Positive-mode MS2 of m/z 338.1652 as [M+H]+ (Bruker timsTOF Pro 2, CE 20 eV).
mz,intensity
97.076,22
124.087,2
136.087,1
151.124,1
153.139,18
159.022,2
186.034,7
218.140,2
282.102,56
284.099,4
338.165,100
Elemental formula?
C15H23N5O2S
Annotate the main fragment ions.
282.102 C11H16N5O2S+, 153.139 C9H17N2+, 97.076 C5H9N2+
Give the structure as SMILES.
Cc1cc(C)nc(NS(=O)(=O)c2c(C)nn(C(C)(C)C)c2C)n1
Can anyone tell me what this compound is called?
1-tert-butyl-N-(4,6-dimethylpyrimidin-2-yl)-3,5-dimethyl-1H-pyrazole-4-sulfonamide
